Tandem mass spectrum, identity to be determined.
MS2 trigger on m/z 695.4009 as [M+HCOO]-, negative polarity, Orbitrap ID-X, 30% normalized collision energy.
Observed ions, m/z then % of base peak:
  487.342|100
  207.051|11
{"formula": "C36H58O10", "name": "Rosamultin", "smiles": "O1C(CO)C(O)C(O)C(O)C1OC(=O)C12CCC(C)C(C)(O)C1C1=CCC3C4(C)CC(O)C(O)C(C)(C)C4CCC3(C)C1(C)CC2", "reported_from": "Rubus ellipticus, Rosa laevigata, Potentilla erecta, among others"}
